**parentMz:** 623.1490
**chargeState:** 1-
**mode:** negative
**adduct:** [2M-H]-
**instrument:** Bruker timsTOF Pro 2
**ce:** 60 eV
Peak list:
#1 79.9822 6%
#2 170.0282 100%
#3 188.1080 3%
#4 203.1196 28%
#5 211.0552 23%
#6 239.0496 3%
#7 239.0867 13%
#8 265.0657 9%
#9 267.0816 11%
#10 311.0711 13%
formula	C13H16N2O5S
precursor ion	C26H31N4O10S2-
fragments	170.0282 C7H8NO2S-; 79.9822 H2NO2S-
smiles	Cc1cc(C(=O)N2CCCC2C(=O)O)ccc1S(N)(=O)=O
